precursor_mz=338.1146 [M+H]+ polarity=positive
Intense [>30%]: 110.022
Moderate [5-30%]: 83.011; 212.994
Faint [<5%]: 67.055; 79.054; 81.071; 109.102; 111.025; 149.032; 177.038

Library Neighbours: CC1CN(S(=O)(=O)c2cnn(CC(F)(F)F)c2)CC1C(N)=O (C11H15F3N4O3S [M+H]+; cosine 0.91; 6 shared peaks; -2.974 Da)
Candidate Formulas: C13H18F3N3O2S (+0.4 ppm), C16H17F2N3OS (+3.8 ppm), C15H17ClFN5O (-9.6 ppm); 68 CHNOPSFCl formulas within 10 ppm
Formula: C13H18F3N3O2S
Smiles: O=S(=O)(NCCC1=CCCCC1)c1cnn(CC(F)(F)F)c1
Instrument: Bruker timsTOF Pro 2
Collision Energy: 60 eV
Ccs: 168.1
